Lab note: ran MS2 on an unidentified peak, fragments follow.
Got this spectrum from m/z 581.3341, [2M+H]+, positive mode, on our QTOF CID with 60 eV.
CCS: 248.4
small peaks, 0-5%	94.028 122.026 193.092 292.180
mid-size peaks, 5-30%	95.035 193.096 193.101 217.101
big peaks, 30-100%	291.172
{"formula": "C16H22N2O3", "groups": "amide, pyridine, morpholine", "smiles": "CC1(C)CN(C(=O)c2cc[nH]c(=O)c2)CC2(CCCC2)O1"}
